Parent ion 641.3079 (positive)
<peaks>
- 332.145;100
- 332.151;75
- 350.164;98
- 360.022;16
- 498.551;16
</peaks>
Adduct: [2M+Na]+
Neutral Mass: 309.1590
Formula: C17H19N5O
Instrument: Bruker timsTOF Pro 2
Collision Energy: 40 eV
Ccs: 289.1
